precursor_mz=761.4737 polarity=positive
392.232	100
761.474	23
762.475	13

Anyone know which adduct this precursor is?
[2M+Na]+
Deduce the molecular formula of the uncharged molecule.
C22H31N3O2
Q: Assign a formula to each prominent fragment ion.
392.232 C22H31N3NaO2+
Instrument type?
Bruker timsTOF Pro 2
CE:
20 eV
CCS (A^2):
278.8
